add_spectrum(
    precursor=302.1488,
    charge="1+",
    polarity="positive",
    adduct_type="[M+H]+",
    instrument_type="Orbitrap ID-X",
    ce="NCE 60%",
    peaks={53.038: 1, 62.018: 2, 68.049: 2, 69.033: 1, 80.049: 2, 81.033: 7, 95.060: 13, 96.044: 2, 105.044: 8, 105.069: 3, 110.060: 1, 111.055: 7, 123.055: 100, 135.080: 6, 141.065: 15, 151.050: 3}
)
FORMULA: C16H19N3O3
GROUPS: amide, methoxy, benzene ring
SMILES: COc1ccc(CCNC(=O)Cn2nc(C)ccc2=O)cc1
